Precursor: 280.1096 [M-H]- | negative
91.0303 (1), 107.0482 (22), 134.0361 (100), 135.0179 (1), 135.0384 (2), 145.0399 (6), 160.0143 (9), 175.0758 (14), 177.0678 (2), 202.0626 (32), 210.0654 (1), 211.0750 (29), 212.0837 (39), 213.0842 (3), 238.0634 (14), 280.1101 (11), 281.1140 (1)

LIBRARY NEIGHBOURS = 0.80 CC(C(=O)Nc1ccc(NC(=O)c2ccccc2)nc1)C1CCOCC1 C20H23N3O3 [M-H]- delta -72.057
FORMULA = C16H15N3O2
RDBE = 11
SMILES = O=C(Nc1ccc(NC(=O)C2CC2)cn1)c1ccccc1
INSTRUMENT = Bruker timsTOF Pro 2
COLLISION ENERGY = 40 eV
CCS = 174.1
